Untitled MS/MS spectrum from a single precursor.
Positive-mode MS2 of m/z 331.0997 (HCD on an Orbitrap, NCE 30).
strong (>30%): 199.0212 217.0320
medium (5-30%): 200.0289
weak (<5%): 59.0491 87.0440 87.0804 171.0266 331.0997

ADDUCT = [M+H]+
FORMULA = C18H18O4S
SMILES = CCOC(=O)C(C)(C)Oc1cccc2c3ccccc3[s+]([O-])c12
